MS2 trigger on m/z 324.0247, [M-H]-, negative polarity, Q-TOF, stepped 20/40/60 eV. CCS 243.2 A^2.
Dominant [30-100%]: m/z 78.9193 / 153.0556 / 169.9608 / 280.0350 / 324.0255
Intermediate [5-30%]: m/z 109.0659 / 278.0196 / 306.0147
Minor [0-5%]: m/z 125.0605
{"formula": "C14H16BrNO3", "smiles": "O=C(O)C1CCCCC1C(=O)Nc1ccc(Br)cc1", "name": "2-[(4-bromophenyl)carbamoyl]cyclohexane-1-carboxylic acid"}
